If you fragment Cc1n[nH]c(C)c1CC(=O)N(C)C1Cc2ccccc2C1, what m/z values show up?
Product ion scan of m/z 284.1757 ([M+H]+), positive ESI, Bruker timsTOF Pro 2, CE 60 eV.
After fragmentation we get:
small peaks (0-5%): 65.0391; 69.0575 [C4H7N+]; 82.0654 [C5H8N+]; 137.0720 [C7H9N2O+]. mid-size peaks (5-30%): 68.0500 [C4H6N+]. big peaks (30-100%): 91.0549 [C7H7+]; 109.0769 [C6H9N2+]; 115.0551 [C9H7+]; 117.0707 [C9H9+].
CCS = 178.9
